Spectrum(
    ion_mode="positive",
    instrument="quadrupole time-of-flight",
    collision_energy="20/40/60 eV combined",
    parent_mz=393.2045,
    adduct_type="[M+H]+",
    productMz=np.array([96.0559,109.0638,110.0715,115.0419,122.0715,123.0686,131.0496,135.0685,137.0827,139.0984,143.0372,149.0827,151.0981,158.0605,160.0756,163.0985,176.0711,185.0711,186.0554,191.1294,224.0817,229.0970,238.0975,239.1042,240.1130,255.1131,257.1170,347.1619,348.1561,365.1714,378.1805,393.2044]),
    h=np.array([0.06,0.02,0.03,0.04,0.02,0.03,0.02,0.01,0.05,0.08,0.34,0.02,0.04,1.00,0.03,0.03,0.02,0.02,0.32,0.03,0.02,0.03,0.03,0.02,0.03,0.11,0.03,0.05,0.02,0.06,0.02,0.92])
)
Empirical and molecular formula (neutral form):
C21H24N6O2
Best-matching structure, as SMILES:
Nc1ccnc(CN(C)C2CCN(C(=O)c3cc4ccccc4c(OC)n3)C2)n1
